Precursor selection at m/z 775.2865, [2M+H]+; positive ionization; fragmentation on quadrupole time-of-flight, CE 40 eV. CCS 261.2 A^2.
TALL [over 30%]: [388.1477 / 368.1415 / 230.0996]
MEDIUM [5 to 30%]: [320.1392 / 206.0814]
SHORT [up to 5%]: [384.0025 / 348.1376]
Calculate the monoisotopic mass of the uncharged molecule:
387.1394
What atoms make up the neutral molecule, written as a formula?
C20H19F2N3O3
Give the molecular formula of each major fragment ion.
320.1392 C19H18N3O2+, 206.0814 C11H12NO3+
Resolved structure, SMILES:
N#Cc1cccc(CNC(=O)N2CCOC(c3cccc(OC(F)F)c3)C2)c1
